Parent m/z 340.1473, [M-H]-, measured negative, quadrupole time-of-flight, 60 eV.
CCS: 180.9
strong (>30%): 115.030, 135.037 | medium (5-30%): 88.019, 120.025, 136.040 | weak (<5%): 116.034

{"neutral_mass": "341.1540", "precursor_ion": "C19H19FN3O2-", "fragments": "135.037 C7H4FN2-; 120.025 C7H3FN-; 115.030 C7H3N2-; 88.019 C6H2N-", "formula": "C19H20FN3O2", "groups": "amide; aniline nitrogen; nitrile; benzene ring; aryl fluoride", "smiles": "CC(OCc1ccccc1)C(=O)NCCNc1cccc(F)c1C#N"}
